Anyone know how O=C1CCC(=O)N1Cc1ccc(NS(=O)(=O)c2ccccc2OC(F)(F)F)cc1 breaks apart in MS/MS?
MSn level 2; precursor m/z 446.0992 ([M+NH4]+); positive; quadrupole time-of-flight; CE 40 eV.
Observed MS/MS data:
330.041,100[C14H11F3NO3S+] 204.090,73 224.983,23[C7H4F3O3S+] 154.047,21 310.034,13[C14H10F2NO3S+] 176.093,12 175.087,11[C10H11N2O+] 332.037,9 95.030,4 111.024,3 158.992,3 191.033,3
